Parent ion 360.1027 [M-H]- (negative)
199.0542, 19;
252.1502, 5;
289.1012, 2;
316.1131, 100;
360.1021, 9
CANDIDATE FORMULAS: C17H19N3O4S (+1.0 ppm), C9H19Cl2F2N9 (-2.4 ppm), C13H23Cl2F2N3O2 (-9.9 ppm); 94 CHNOPSFCl formulas within 10 ppm
FORMULA: C17H19N3O4S
FRAGMENTS: 316.1131 C16H18N3O2S-, 199.0542 C8H11N2O2S-
NEUTRAL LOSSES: CO2 (carbon dioxide) to 316.1131
SMILES: O=C(O)c1cccc2c1N(S(=O)(=O)c1cnn(C3CCCC3)c1)CC2
NAME: 1-[(1-cyclopentyl-1H-pyrazol-4-yl)sulfonyl]-2,3-dihydro-1H-indole-7-carboxylic acid
INSTRUMENT: Bruker timsTOF Pro 2
COLLISION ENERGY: 20 eV
CCS: 180.9
